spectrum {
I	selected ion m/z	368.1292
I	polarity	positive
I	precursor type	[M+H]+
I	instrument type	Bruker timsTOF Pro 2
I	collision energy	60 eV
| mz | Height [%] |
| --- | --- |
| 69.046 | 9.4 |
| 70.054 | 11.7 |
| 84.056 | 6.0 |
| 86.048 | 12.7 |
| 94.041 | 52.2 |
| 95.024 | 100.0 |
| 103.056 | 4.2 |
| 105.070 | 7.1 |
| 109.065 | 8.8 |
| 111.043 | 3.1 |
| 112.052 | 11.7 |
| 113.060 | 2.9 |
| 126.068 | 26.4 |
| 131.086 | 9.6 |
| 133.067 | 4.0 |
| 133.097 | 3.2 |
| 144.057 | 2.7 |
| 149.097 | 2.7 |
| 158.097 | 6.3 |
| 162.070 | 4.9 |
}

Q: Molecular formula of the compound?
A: C16H21N3O5S
Q: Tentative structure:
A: COc1nn(C)cc1NS(=O)(=O)c1c(C)cc(C)c(CC(=O)O)c1C
Q: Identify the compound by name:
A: 2-{3-[(3-methoxy-1-methyl-1H-pyrazol-4-yl)sulfamoyl]-2,4,6-trimethylphenyl}acetic acid
